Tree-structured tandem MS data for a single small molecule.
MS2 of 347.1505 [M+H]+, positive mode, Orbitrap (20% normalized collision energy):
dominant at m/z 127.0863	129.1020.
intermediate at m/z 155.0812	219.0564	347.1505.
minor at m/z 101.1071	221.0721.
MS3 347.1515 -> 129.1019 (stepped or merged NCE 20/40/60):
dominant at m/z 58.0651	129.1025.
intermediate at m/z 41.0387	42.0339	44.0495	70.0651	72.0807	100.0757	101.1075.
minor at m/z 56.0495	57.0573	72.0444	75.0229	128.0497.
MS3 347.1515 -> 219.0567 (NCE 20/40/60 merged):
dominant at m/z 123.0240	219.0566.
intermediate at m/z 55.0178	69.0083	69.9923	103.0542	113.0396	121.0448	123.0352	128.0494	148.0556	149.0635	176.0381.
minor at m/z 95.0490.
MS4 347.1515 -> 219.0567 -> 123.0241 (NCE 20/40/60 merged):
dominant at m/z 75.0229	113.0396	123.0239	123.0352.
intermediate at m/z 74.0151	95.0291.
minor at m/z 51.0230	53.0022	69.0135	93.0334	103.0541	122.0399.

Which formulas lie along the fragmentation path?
C17H20FN4O3+ -(C11H7FN2O2)-> C6H13N2O+
C17H20FN4O3+ -(C6H12N2O)-> C11H8FN2O2+
Suggest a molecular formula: C17H19FN4O3
Connectivity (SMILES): Cc1c(NC(=O)N2CC(=O)N(C)C(C)C2)noc1-c1ccccc1F
